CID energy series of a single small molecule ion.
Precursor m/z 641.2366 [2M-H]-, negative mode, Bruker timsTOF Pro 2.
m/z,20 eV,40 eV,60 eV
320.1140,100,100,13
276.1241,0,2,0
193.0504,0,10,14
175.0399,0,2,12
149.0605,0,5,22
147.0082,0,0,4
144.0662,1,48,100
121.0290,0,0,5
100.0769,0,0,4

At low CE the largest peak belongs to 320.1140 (C16H18NO6-); by high CE, 144.0662 (C6H10NO3-) is largest.
Question: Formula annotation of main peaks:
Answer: 320.1140 C16H18NO6-; 193.0504 C10H9O4-; 175.0399 C10H7O3-; 149.0605 C9H9O2-; 144.0662 C6H10NO3-
Question: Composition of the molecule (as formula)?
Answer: C16H19NO6
Question: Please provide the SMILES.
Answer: O=C(O)CC1CN(C(=O)Cc2ccc3c(c2)OCCO3)CCO1
